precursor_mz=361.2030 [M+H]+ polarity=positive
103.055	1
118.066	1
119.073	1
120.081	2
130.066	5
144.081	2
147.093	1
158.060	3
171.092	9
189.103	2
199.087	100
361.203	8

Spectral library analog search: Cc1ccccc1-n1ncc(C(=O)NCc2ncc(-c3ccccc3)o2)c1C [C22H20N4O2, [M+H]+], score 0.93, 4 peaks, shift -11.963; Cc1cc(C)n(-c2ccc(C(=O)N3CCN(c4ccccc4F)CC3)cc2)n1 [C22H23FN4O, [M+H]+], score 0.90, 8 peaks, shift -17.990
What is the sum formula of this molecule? C22H24N4O
Formula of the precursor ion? C22H25N4O+
Fragment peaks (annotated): 199.087 C12H11N2O+; 171.092 C11H11N2+; 130.066 C9H8N+
Which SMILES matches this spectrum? Cc1cc(C)n(-c2ccc(C(=O)N3CCN(c4ccccc4)CC3)cc2)n1
Identify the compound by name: 1-[4-(3,5-dimethyl-1H-pyrazol-1-yl)benzoyl]-4-phenylpiperazine
Instrument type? Bruker timsTOF Pro 2
Energy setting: 40 eV
Collision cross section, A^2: 204.5
